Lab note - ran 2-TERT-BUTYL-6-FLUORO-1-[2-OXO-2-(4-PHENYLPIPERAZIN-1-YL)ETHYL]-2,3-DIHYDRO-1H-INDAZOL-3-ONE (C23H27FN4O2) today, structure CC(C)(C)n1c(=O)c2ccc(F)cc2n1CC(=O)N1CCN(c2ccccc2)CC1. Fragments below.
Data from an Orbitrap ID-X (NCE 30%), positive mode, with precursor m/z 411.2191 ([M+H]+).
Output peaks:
large (30-100%): 163.1229 [C10H15N2+]	193.0407 [C9H6FN2O2+]
medium (5-30%): 153.0457 [C7H6FN2O+]	161.1072 [C10H13N2+]	203.1178 [C12H15N2O+]	355.1558
small (0-5%): 119.0729	160.0755 [C10H10NO+]	160.0994 [C10H12N2+]	165.0459 [C8H6FN2O+]	411.2185 [C23H28FN4O2+]
